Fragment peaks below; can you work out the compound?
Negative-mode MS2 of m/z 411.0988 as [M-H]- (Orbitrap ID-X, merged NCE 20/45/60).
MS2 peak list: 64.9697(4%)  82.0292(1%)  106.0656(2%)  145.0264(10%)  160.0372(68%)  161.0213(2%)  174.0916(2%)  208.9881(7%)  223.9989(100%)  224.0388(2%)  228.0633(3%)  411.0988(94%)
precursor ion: C19H18F3N2O3S-
fragments: 145.0264 C7H4F3-; 64.9697 HO2S-
formula: C19H19F3N2O3S
smiles: c1cc(C(F)(F)F)cc(S(=O)(=O)NCC2CC(=O)N(c3ccc(C)cc3)C2)c1
